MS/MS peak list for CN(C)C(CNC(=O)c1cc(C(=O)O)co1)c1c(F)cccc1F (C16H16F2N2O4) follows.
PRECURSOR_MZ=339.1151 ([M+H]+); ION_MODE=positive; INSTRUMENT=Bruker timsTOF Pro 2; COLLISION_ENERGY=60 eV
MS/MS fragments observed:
65.0031[0.031],
71.0139[0.046],
83.0138[0.046],
92.9978[0.958],
95.0133[0.098],
111.0084[0.119],
120.9927[0.403],
139.0033[1.000] "C6H3O4+"
